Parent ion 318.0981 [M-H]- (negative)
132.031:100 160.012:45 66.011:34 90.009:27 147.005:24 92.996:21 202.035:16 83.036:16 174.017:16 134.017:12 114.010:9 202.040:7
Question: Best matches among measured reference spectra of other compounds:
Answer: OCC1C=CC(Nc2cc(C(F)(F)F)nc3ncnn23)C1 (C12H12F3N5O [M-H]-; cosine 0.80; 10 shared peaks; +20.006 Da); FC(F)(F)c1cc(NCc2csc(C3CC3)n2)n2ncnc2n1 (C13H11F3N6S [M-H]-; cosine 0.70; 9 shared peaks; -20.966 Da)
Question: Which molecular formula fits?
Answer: C15H12F3N5
Question: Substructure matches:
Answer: benzene ring; pyrimidine; trifluoromethyl
Question: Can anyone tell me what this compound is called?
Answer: N-({bicyclo[4.2.0]octa-1,3,5-trien-7-yl}methyl)-5-(trifluoromethyl)-[1,2,4]triazolo[1,5-a]pyrimidin-7-amine
Question: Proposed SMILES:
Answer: FC(F)(F)c1cc(NCC2Cc3ccccc32)n2ncnc2n1
Question: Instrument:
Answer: Bruker timsTOF Pro 2
Question: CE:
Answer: 60 eV
Question: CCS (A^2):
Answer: 172.2
